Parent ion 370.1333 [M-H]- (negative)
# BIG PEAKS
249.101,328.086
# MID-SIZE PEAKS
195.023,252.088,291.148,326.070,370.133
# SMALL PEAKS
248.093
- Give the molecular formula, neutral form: C18H21N5O2S
- Losses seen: C3H6 (propene) to 328.086
- What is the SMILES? Cc1ncc(-c2ccnc(Nc3ccc(S(C)(=O)=O)cc3)n2)n1C(C)C
- MS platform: Orbitrap ID-X
- CE: NCE 45
